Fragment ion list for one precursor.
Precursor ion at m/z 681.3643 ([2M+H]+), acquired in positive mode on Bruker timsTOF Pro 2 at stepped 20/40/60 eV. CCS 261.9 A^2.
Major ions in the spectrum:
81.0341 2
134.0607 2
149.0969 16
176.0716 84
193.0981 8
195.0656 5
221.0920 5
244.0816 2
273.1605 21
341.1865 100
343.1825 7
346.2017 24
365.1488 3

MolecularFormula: C20H24N2O3. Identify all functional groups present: amide, benzene ring, piperidine, furan. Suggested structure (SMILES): CC(=O)NCc1ccc(C(=O)N2CCC(C)CC2c2ccco2)cc1.
